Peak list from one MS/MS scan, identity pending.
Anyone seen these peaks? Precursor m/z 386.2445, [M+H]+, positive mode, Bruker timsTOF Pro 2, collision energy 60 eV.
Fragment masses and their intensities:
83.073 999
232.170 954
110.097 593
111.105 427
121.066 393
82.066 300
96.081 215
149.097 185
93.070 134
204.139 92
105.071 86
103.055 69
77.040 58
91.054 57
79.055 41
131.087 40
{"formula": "C22H31N3O3", "smiles": "o1c(C2CCOCC2)nnc1C1CCCCN1CCOc1cccc(CC)c1"}
